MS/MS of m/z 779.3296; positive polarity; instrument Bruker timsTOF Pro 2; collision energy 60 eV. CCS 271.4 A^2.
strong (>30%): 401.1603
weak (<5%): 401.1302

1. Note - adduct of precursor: [2M+Na]+
2. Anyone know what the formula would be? C21H22N4O3
3. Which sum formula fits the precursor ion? C42H44N8NaO6+
